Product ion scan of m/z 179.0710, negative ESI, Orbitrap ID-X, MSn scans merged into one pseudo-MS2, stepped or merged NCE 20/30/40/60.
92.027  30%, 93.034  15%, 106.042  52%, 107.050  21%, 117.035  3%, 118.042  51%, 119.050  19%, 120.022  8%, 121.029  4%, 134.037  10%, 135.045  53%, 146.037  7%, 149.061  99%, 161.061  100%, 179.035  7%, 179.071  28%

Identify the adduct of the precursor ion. [M-H]-
Possible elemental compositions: C8H14F2S (-0.8 ppm), C10H12O3 (-2.0 ppm), C5H13ClN4O (+2.7 ppm)
What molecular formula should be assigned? C10H12O3
Main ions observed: 161.061 C10H9O2-; 149.061 C9H9O2-; 135.045 C8H7O2-; 119.050 C8H7O-; 118.042 C8H6O-; 107.050 C7H7O-; 106.042 C7H6O-; 92.027 C6H4O-
Detected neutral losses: H2O (water) to 161.061, CH2O (formaldehyde) to 149.061
What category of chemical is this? Organooxygen compounds / Carbonyl compounds
Substructure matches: ketone, phenol, alcohol, benzene ring
Molecule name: 1-[4-hydroxy-3-(2-hydroxyethyl)phenyl]ethan-1-one
Structure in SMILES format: CC(=O)c1ccc(O)c(CCO)c1
